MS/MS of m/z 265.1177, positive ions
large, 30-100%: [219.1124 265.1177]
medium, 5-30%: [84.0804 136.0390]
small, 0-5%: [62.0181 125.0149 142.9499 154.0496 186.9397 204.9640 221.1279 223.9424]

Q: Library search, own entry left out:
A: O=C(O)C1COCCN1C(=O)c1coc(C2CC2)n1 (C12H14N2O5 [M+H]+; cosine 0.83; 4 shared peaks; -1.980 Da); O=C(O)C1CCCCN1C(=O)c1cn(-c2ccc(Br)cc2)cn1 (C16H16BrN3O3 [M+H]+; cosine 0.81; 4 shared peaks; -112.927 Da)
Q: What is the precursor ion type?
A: [M+H]+
Q: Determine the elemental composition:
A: C13H16N2O4
Q: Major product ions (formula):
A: 219.1124 C12H15N2O2+, 136.0390 C7H6NO2+, 84.0804 C5H10N+
Q: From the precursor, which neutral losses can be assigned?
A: CH2O2 (formic acid (or H2O + CO)) to 219.1124
Q: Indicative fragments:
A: 84.0804 = tetrahydropyridinium (piperidine type)
Q: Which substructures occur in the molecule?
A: carboxylic acid; amide; pyridine; piperidine
Q: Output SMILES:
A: Cn1ccc(C(=O)N2CCCCC2C(=O)O)cc1=O
Q: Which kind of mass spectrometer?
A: Orbitrap ID-X
Q: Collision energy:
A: NCE 20%
